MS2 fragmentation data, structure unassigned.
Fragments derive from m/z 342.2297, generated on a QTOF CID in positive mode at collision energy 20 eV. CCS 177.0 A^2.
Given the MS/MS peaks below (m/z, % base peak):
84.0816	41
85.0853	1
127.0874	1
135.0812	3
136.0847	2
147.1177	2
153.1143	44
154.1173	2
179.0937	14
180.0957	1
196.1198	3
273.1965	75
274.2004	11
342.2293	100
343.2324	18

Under [M+H]+, neutral M equals 342.2297 - 1.0073 = 341.2224 Da.
formula_candidates=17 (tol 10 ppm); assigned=C19H27N5O; error=+2.5 ppm; rdbe=9
Consistent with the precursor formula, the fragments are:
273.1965 C17H25N2O+, loss of C2H3N3
196.1198 C8H14N5O+, loss of C11H14
179.0937 C8H11N4O+, loss of C11H17N
153.1143 C7H13N4+, loss of C12H15NO
84.0816 C5H10N+, loss of C14H18N4O; tetrahydropyridinium (piperidine type)
Substructures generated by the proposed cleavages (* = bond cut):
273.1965 *C1CCCN(C(=O)NCC(C)(C)c2ccc(C)cc2)C1
196.1198 *NC(=O)N1CCCC(n2cncn2)C1
179.0937 *C(=O)N1CCCC(n2cncn2)C1
153.1143 *N1CCCC(n2cncn2)C1
Identified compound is N-[2-methyl-2-(4-methylphenyl)propyl]-3-(1H-1,2,4-triazol-1-yl)piperidine-1-carboxamide; C19H27N5O; Cc1ccc(C(C)(C)CNC(=O)N2CCCC(n3cncn3)C2)cc1
